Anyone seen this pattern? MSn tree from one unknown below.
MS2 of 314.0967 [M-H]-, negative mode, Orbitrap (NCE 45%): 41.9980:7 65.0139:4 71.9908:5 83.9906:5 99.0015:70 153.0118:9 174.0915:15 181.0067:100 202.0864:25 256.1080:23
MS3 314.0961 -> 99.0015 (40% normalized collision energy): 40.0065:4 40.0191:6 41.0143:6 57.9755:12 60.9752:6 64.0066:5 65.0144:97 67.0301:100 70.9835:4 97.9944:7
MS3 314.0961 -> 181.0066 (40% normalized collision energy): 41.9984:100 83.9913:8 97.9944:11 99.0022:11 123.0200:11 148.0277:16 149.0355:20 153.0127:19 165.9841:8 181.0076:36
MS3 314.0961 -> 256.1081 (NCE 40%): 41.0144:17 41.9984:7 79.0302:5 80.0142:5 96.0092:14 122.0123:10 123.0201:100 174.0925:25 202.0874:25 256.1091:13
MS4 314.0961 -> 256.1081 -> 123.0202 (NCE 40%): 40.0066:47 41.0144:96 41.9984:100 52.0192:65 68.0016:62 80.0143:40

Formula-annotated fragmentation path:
C16H16N3O2S- -(C13H13NO2)-> C3H3N2S-
C16H16N3O2S- -(C9H11N)-> C7H5N2O2S-
C16H16N3O2S- -(C2H2S)-> C14H14N3O2- -(C9H11N)-> C5H3N2O2-
Question: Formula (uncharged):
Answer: C16H17N3O2S
Question: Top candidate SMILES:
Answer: Cc1ccc(N2CC(C(=O)Nc3nccs3)CC2=O)c(C)c1
Question: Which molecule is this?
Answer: 1-(2,4-dimethylphenyl)-5-oxo-N-(1,3-thiazol-2-yl)pyrrolidine-3-carboxamide
